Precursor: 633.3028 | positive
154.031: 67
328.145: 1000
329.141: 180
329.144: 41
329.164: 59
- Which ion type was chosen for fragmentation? [2M+Na]+
- Molecule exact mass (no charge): 305.1562
- Molecular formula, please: C16H23N3OS
- In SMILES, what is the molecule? Cc1nc(C(C)C)sc1C(C)N(C)C(=O)c1cc[nH]c1C
- Instrument: Bruker timsTOF Pro 2
- Which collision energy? stepped 20/40/60 eV
- CCS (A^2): 251.8
